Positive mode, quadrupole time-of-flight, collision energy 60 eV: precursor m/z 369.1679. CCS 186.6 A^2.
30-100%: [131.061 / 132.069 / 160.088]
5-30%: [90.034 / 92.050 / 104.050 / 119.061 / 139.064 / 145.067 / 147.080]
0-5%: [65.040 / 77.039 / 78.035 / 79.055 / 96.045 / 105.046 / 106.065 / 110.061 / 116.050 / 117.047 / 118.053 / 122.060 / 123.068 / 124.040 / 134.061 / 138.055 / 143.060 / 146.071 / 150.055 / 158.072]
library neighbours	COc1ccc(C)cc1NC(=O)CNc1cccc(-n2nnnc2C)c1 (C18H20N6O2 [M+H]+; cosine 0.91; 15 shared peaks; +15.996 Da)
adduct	[M+H]+
formula	C18H20N6O3
diagnostic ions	77.039 = phenyl
smiles	COc1ccc(OC)c(NC(=O)CNc2cccc(-n3nnnc3C)c2)c1
